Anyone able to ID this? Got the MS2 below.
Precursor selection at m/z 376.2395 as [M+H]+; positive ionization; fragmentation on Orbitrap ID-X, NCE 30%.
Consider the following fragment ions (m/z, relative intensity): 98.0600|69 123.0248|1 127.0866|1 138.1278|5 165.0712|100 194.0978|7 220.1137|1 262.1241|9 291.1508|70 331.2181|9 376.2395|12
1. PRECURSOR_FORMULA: C21H31FN3O2+
2. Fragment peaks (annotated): 291.1508 C16H20FN2O2+; 165.0712 C10H10FO+; 98.0600 C5H8NO+
3. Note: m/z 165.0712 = C10H10FO+
4. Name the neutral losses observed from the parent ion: C5H11N (piperidine) to 291.1508
5. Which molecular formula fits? C21H30FN3O2
6. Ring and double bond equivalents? 8
7. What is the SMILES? NC(=O)C1(N2CCCCC2)CCN(CCCC(=O)c2ccc(F)cc2)CC1
8. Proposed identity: Pipamperone
